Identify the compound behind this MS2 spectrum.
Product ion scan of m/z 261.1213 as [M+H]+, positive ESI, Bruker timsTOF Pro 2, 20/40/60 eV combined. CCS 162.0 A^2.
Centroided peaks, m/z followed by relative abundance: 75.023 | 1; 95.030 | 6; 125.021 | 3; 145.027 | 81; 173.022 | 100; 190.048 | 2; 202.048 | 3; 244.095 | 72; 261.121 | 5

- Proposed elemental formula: C12H15F3N2O
- Assigned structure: CC(CN)CNC(=O)c1ccc(C(F)(F)F)cc1
